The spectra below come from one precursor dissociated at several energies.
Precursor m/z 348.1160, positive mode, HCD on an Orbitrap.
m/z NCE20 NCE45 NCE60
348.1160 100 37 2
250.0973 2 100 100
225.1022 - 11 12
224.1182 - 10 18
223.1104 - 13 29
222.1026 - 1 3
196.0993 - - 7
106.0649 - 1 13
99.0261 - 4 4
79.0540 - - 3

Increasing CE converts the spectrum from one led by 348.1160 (C20H18N3OS+) to one led by 250.0973 (C15H12N3O+).
Which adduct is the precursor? [M+H]+. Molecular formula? C20H17N3OS. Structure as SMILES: Cc1ccc2nc(-c3ccc(NC(=O)Cc4cccs4)cc3)[nH]c2c1.
